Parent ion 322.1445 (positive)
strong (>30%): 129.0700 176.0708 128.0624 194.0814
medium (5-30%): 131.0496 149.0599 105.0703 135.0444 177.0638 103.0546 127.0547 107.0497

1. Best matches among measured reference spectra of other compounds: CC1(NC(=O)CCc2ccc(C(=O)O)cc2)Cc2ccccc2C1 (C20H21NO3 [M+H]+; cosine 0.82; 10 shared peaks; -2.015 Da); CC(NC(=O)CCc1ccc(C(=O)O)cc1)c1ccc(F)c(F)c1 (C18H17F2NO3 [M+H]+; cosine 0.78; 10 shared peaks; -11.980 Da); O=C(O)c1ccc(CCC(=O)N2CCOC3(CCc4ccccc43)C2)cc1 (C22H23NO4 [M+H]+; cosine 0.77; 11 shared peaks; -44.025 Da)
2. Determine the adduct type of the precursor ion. [M+H]+
3. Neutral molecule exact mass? 321.1365
4. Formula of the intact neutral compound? C20H19NO3
5. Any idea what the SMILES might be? O=C(O)c1ccc(CCC(=O)N2C3CCC2c2ccccc23)cc1
6. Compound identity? 4-(3-{11-azatricyclo[6.2.1.0,2,7]undeca-2,4,6-trien-11-yl}-3-oxopropyl)benzoic acid
7. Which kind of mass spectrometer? Bruker timsTOF Pro 2
8. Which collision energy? stepped 20/40/60 eV
9. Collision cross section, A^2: 177.6
